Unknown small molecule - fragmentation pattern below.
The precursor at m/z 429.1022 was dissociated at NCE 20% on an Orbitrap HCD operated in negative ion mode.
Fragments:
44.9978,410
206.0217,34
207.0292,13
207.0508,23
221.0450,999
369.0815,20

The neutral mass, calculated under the [M+HCOO]- assumption, is 429.1022 - 44.9982 = 384.1040 Da.
82 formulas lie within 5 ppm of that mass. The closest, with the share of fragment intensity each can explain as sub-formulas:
C14H20N6O3S2 +0.4 ppm, 100%
C18H21FO6S -0.8 ppm, 100%
C14H12N10O4 -0.8 ppm, 100%
C16H15F3N4O4 -1.4 ppm, 100%
C17H20O10 -4.3 ppm, 100%
Equal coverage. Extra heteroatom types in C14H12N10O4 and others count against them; C17H20O10 stands (-4.3 ppm, RDBE 8).
Peak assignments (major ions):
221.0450 C11H9O5-, loss of C7H12O7
206.0217 C10H6O5-, loss of C8H15O7
44.9978 CHO2-, loss of C17H20O10
NP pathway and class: Shikimates and Phenylpropanoids / Coumarins / Simple coumarins
Which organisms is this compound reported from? Salsola laricifolia
Structure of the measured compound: 6,7-dimethoxy-8-[(2S,3R,4S,5S,6R)-3,4,5-trihydroxy-6-(hydroxymethyl)oxan-2-yl]oxychromen-2-one, C17H20O10, c1cc2cc(OC)c(OC)c(OC3OC(CO)C(O)C(O)C3O)c2oc1=O.
